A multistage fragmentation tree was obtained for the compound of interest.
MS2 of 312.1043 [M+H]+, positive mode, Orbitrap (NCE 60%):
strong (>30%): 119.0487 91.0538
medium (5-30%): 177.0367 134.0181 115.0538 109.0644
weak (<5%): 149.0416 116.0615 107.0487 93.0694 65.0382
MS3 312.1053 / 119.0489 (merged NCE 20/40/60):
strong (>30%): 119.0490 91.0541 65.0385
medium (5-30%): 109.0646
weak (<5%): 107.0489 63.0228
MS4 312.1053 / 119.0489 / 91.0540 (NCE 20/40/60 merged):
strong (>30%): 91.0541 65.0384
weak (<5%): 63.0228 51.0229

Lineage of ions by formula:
C18H18NO2S+, minus C10H11NOS gives C8H7O+, minus CO gives C7H7+
Suggest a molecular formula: C18H17NO2S
2D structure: Cc1ccccc1C(=O)NCCc1ccc(-c2ccoc2)s1
